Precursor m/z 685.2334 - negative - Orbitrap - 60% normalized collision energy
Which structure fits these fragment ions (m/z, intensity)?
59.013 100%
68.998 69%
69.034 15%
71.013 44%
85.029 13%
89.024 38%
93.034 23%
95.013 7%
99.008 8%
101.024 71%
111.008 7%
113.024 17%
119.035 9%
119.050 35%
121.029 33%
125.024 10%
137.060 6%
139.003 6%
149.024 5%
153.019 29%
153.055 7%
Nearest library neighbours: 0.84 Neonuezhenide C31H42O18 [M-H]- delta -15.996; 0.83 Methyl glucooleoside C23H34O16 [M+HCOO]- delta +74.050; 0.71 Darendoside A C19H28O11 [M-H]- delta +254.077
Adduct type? [M-H]-
Elemental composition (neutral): C31H42O17
Annotate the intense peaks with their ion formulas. 101.024 C4H5O3-; 68.998 C3HO2-; 59.013 C2H3O2-
Anyone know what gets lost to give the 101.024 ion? C27H36O14
Informative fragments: 113.024 = hexuronic-acid or hexose ring fragment; 59.013 = acetate or sugar cross-ring ion
What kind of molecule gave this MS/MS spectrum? Saccharolipids
Classification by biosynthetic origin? Terpenoids; Monoterpenoids; Secoiridoid monoterpenoids
Q: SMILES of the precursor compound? CC=C1C(OC2OC(CO)C(O)C(O)C2O)OC=C(C(=O)OC)C1CC(=O)OCC1OC(OCCc2ccc(O)cc2)C(O)C(O)C1O
Name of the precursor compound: Nuezhenide
